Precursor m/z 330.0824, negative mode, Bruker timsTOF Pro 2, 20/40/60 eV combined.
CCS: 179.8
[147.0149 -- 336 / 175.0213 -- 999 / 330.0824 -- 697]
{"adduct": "[M-H]-", "formula": "C18H13N5S", "fragments": "175.0213 C8H5N3S-", "smiles": "S(Cc1cn2ccccc2c1C#N)c1nnc(-c2ccccc2)[nH]1", "name": "2-{[(5-phenyl-4H-1,2,4-triazol-3-yl)sulfanyl]methyl}indolizine-1-carbonitrile"}
